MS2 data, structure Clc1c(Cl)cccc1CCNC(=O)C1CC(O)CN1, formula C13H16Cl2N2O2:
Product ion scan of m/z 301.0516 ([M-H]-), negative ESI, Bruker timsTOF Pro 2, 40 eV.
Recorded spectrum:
 Peak m/z intensity Annotation
-----------------------------
 158.9777       100  C7H5Cl2-
  82.0310        10   C4H4NO-
 129.0681         7 C5H9N2O2-
 111.0564         6  C5H7N2O-
 139.0496         5
 141.0683         3 C6H9N2O2-
  72.0467         3   C3H6NO-
CCS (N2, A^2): 168.3
